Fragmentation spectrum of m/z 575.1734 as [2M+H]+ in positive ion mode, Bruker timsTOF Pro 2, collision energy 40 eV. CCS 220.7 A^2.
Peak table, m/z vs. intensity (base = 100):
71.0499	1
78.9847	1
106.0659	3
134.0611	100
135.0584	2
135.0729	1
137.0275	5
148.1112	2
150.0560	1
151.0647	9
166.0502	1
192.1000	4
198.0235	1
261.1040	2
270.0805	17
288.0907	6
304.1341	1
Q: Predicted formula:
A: C12H17NO5S
Q: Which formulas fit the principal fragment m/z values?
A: 288.0907 C12H18NO5S+; 270.0805 C12H16NO4S+; 134.0611 C8H8NO+
Q: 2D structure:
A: c1cc(C(=O)O)cc(C)c1NS(=O)(=O)CC(C)OC
Q: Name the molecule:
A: 4-(2-methoxypropanesulfonamido)-3-methylbenzoic acid
